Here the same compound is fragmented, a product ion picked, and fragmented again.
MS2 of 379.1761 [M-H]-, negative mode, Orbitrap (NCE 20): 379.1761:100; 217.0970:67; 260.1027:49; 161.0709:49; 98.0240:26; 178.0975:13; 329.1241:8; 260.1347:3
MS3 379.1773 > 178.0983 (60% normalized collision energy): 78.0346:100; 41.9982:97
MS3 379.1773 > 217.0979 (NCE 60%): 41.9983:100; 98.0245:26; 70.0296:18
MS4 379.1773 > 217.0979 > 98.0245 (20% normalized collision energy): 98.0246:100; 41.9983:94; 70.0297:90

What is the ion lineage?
C21H23N4O3- -(C12H11NO2)-> C9H12N3O-
C21H23N4O3- -(C9H10N2O)-> C12H13N2O2- -(C8H9N)-> C4H4NO2-
1. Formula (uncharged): C21H24N4O3
2. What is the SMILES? O=C(CCNC(=O)C1CC(=O)N(Cc2ccccc2)C1)NCc1cccnc1
3. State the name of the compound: 3-[(1-benzyl-5-oxopyrrolidin-3-yl)formamido]-N-[(pyridin-3-yl)methyl]propanamide
